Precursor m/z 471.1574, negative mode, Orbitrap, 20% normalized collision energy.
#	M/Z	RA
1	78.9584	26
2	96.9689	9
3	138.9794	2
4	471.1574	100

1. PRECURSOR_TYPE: [M-H]-
2. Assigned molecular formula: C22H30FO8P
3. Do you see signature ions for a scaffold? 96.9689 = dihydrogen phosphate; 78.9584 = metaphosphate
4. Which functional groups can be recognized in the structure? ketone, alcohol, phosphate, steroid-type tetracycle
5. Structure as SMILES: CC1CC2C3CCC4=CC(=O)C=CC4(C)C3(F)C(O)CC2(C)C1(O)C(=O)COP(=O)(O)O
